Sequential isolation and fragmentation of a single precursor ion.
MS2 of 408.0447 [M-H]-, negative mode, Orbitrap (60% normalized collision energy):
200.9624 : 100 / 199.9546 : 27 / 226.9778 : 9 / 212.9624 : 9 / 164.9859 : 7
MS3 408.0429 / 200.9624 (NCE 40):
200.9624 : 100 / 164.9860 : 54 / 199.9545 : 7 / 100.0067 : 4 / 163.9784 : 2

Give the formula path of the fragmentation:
C19H17Cl3N3O-, minus C12H14ClN gives C7H3Cl2N2O-
{"formula": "C19H18Cl3N3O", "smiles": "O=c1[nH]c2cc(Cl)c(Cl)cc2n1C1CCN(Cc2ccc(Cl)cc2)CC1"}
